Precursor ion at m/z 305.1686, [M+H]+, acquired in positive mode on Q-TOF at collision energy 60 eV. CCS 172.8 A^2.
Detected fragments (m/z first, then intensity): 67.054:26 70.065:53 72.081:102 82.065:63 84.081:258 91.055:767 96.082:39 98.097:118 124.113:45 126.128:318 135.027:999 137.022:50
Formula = C17H24N2OS
Smiles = N1(CCC)CCC(NC(=O)C2Cc3ccccc3S2)CC1
